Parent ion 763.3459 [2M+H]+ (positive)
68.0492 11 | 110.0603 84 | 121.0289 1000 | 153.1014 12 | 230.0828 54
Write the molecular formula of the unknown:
C21H23N3O4
Which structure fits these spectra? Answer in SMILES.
C(Oc1ccc(C(=O)N2CCCC2c2cc(C)on2)cc1)c1c(C)noc1C
Known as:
3-(1-{4-[(3,5-dimethyl-1,2-oxazol-4-yl)methoxy]benzoyl}pyrrolidin-2-yl)-5-methyl-1,2-oxazole
Which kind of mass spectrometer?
Bruker timsTOF Pro 2
Energy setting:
60 eV
CCS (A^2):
263.2
